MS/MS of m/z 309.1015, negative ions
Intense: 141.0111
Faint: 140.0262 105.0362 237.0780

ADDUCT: [M-H]-
CANDIDATE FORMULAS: C15H19ClN2O3 (+1.1 ppm), C12H18F3N2O2P (+9.6 ppm), C9H17F2N6O2P (-10.0 ppm); 46 CHNOPSFCl formulas within 10 ppm
FORMULA: C15H19ClN2O3
FRAGMENTS: 141.0111 C7H6ClO-
GROUPS: amide; lactam; benzene ring; aryl chloride
SMILES: Cc1cc(Cl)ccc1OC(C)C(=O)NC1CCC(=O)NC1
INSTRUMENT: Bruker timsTOF Pro 2
COLLISION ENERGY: 40 eV
CCS: 174.8
